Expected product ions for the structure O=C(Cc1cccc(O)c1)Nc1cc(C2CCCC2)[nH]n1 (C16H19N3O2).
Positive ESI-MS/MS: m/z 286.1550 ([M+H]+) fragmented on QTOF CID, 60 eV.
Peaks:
over 30%: 107.0498 / 77.0397 / 84.0565 | 5 to 30%: 79.0550 / 152.1189
CCS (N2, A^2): 175.5
